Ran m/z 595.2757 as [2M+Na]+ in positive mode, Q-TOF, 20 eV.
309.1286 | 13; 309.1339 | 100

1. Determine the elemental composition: C15H18N4O2
